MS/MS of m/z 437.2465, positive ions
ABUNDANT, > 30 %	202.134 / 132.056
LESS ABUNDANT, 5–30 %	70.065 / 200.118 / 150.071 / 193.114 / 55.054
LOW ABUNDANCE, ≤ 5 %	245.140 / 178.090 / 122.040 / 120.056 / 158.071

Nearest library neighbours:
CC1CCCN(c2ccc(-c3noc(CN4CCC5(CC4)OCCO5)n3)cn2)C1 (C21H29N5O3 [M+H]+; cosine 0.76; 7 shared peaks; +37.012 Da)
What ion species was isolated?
[M+H]+
State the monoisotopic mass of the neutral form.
436.2387
What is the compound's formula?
C24H29FN6O
Proposed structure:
N1(Cc2nc(-c3ccc(N4CCC(C)CC4)nc3)no2)CCN(c2ccccc2F)CC1
Instrument:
Orbitrap ID-X
Which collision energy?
60% (normalized)
